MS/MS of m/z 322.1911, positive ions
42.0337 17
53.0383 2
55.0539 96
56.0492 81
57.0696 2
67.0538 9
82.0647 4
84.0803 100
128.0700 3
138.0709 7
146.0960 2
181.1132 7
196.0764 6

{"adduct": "[M+H]+", "neutral_mass": "321.1853", "formula": "C17H24FN3O2", "fragments": "84.0803 C5H10N+, 67.0538 C5H7+, 56.0492 C3H6N+, 55.0539 C4H7+, 42.0337 C2H4N+", "diagnostic_ions": "84.0803 = tetrahydropyridinium (piperidine type); 57.0696 = butyl cation", "rdbe": "7", "smiles": "O=C(COC1CCNCC1)N1CCN(c2ccc(F)cc2)CC1", "instrument": "Orbitrap ID-X", "collision_energy": "NCE 60%"}
